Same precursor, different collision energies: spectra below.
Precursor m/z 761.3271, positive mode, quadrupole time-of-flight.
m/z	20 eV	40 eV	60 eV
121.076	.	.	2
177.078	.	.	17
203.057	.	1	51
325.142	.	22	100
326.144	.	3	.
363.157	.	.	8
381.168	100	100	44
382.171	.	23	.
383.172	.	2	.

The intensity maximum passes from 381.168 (C19H21N6O3+) at low energy to 325.142 (C16H17N6O2+) at high energy.
Adduct	[2M+H]+
Fragments	381.168 C19H21N6O3+, 325.142 C16H17N6O2+, 203.057 C9H7N4O2+, 177.078 C8H9N4O+
Formula	C19H20N6O3
Name	5-methyl-N-(3-methyl-4-propanamidophenyl)-1-(6-oxo-1,6-dihydropyridazin-3-yl)-1H-pyrazole-4-carboxamide
Smiles	c1(NC(=O)CC)ccc(NC(=O)c2cnn(-c3ccc(=O)[nH]n3)c2C)cc1C
